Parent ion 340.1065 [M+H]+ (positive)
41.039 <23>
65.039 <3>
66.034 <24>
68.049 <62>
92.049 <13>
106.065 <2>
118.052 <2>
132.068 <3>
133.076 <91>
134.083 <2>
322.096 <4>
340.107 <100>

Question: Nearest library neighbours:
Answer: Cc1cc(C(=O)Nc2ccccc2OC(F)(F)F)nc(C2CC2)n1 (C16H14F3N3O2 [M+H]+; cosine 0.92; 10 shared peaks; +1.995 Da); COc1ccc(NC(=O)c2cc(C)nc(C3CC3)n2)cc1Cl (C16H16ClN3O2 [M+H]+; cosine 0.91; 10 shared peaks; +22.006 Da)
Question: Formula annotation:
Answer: C16H13F4N3O
Question: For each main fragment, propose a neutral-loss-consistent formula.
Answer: 322.096 C16H12F4N3+; 133.076 C8H9N2+; 92.049 C6H6N+; 41.039 C3H5+
Question: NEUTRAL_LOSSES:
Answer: H2O (water) to 322.096
Question: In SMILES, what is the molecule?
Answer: Cc1cc(C(=O)Nc2cccc(C(F)(F)F)c2F)nc(C2CC2)n1
Question: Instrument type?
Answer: Orbitrap ID-X, MSn scans merged into one pseudo-MS2
Question: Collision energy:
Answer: stepped or merged NCE 20/40/45/60
